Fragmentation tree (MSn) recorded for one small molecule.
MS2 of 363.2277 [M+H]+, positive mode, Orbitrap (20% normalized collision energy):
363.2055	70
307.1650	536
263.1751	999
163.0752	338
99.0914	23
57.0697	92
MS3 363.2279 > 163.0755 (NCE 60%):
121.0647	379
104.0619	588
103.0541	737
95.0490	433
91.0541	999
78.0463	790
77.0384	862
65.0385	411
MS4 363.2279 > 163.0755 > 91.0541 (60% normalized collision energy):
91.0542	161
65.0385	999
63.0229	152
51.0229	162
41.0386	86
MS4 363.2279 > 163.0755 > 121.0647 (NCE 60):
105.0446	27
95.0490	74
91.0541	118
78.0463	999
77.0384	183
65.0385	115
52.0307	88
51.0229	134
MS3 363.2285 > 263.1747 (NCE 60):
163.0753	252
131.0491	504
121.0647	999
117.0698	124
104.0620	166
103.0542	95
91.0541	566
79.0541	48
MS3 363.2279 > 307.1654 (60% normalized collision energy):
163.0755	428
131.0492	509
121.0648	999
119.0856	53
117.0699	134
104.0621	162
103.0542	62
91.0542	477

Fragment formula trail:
C20H31N2O4+ -(C10H20N2O2)-> C10H11O2+ -(C3H4O2)-> C7H7+
C20H31N2O4+ -(C10H20N2O2)-> C10H11O2+ -(C2H2O)-> C8H9O+
C20H31N2O4+ -(C5H8O2)-> C15H23N2O2+
C20H31N2O4+ -(C4H8)-> C16H23N2O4+
Suggest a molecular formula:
C20H30N2O4
Top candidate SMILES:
COC(=O)Cc1ccc(CN2CCN(C(=O)OC(C)(C)C)C(C)C2)cc1
